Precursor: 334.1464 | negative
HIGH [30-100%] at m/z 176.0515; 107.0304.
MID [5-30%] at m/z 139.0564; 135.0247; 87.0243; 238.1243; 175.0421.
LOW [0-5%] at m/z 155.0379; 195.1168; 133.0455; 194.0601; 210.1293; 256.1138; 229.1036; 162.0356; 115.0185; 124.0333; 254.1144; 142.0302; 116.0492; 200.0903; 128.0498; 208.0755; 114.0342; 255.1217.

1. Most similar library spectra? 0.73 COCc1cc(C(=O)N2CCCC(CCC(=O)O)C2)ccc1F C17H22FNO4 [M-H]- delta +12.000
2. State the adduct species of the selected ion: [M-H]-
3. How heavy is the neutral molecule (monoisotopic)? 335.1533
4. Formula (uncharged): C18H22FNO4
5. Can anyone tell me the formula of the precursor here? C18H21FNO4-
6. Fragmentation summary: 176.0515 C10H7FNO-; 139.0564 C8H8FO-; 135.0247 C8H4FO-; 107.0304 C7H4F-; 87.0243 C7H3-
7. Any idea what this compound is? 1-[4-fluoro-3-(methoxymethyl)benzoyl]-octahydro-1H-indole-2-carboxylic acid
8. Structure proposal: COCc1cc(C(=O)N2C(C(=O)O)CC3CCCCC32)ccc1F
9. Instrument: Bruker timsTOF Pro 2
10. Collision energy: 60 eV
11. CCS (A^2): 178.3
